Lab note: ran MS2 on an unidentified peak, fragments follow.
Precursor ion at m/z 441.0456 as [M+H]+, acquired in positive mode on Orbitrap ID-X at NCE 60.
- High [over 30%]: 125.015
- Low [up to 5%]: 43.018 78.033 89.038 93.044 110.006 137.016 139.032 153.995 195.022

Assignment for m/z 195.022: C8H7N2O2S+
Neutral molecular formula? C17H17ClN4O4S2
DBE: 11
functional_groups: amide; sulfonamide; benzene ring; thiophene; aryl chloride
Structure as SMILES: Clc1ccccc1CNC(=O)CNS(=O)(=O)c1cc(-c2noc(C)n2)sc1C
Q: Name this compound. N-[(2-CHLOROPHENYL)METHYL]-2-[2-METHYL-5-(5-METHYL-1,2,4-OXADIAZOL-3-YL)THIOPHENE-3-SULFONAMIDO]ACETAMIDE
